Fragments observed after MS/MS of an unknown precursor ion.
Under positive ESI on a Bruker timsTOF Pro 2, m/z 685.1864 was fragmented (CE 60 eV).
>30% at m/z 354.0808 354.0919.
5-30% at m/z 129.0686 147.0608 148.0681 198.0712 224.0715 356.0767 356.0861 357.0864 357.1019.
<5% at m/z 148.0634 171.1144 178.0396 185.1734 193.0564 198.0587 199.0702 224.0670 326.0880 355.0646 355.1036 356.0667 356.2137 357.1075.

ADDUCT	[2M+Na]+
FORMULA	C18H18ClNO3
SMILES	O=C(Cc1ccc(O)cc1)N1CCOC(c2cccc(Cl)c2)C1
NAME	1-[2-(3-chlorophenyl)morpholin-4-yl]-2-(4-hydroxyphenyl)ethan-1-one
